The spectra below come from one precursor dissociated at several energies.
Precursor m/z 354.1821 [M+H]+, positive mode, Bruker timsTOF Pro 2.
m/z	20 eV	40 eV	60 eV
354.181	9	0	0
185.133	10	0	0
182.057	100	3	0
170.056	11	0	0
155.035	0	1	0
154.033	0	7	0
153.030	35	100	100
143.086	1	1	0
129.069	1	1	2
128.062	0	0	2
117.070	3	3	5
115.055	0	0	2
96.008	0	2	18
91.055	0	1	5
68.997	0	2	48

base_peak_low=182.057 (C7H8N3O3+); base_peak_high=153.030 (C6H5N2O3+)
Formula: C20H23N3O3
Smiles: Cn1c(=O)[nH]cc(C(=O)N2CC3(CCCCC3)C2c2ccccc2)c1=O
